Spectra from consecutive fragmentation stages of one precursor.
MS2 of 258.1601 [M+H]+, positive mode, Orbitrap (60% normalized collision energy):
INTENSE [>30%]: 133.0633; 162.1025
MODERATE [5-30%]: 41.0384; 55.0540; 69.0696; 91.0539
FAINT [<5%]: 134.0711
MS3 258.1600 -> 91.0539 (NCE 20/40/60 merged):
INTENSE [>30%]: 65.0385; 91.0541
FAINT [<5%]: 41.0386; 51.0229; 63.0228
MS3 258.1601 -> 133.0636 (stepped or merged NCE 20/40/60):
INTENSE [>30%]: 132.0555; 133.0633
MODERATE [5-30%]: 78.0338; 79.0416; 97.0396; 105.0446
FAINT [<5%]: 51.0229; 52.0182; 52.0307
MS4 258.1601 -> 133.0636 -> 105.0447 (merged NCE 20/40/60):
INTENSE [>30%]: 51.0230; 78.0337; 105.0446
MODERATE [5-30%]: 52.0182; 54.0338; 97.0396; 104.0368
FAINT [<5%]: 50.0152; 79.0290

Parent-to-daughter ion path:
C15H20N3O+ -(C8H13O)-> C7H7N3+ -(CH2N)-> C6H5N2+
FORMULA	C15H19N3O
SMILES	CC(C(=O)N1c2ccncc2N2CCC1C2)C1CC1
NAME	2-cyclopropyl-1-{1,4,8-triazatricyclo[7.2.1.0,2,7]dodeca-2,4,6-trien-8-yl}propan-1-one
